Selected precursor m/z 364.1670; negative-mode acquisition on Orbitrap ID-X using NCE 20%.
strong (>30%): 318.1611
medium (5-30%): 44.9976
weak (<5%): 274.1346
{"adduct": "[M+HCOO]-", "formula": "C20H21N3O", "precursor_ion": "C21H22N3O3-", "groups": "alcohol; benzene ring; indole; imidazole", "smiles": "Cc1[nH]c2ccccc2c1Cc1nc2ccccc2n1CC(C)O"}
